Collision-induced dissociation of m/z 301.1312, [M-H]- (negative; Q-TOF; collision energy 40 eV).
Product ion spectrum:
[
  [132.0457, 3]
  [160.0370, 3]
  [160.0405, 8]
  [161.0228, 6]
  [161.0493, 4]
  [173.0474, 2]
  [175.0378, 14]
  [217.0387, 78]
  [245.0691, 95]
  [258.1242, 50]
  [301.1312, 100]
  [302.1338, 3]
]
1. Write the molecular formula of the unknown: C15H18N4O3
2. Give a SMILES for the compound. CC1(C)CN(C(=O)c2cnc3[nH]c(=O)[nH]c(=O)c3c2)C1(C)C
